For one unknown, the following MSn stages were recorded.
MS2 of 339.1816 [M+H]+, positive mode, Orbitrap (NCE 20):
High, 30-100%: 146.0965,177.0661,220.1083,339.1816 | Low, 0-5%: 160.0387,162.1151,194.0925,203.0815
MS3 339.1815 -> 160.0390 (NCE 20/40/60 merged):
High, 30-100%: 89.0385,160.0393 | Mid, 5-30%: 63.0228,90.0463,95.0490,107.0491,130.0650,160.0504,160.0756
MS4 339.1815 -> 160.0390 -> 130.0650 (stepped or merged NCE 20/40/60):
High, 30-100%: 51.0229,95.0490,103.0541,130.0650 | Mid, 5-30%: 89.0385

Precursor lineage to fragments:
C19H23N4O2+ -(C10H17N3)-> C9H6NO2+
1. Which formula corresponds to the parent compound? C19H22N4O2
2. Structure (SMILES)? CN1CCN(C(=O)c2ccc(CNC(N)=O)cc2)Cc2ccccc21
